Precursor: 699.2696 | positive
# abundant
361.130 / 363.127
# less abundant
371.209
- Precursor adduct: [2M+Na]+
- Which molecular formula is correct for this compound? C17H23ClN2O3
- Which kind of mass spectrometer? Bruker timsTOF Pro 2
- Collision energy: 40 eV
- Collision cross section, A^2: 262.7
